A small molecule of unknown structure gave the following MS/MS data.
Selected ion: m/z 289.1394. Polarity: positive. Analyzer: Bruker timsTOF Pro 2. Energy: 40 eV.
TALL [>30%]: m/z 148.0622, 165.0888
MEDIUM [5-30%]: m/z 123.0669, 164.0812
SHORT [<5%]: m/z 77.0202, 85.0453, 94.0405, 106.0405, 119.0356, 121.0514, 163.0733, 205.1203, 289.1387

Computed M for [M+H]+: 289.1394 - 1.0073 = 288.1321
Accurate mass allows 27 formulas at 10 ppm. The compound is C11H15F3N6 (+3.8 ppm, 6 rings plus double bonds).
So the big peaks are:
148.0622 C6H6N5+, loss of C5H10F3N
85.0453 C5H6F+, loss of C6H10F2N6
All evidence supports C11H15F3N6 with the connectivity CCC(CC(F)(F)F)Nc1nc(N)c2cnn(C)c2n1.
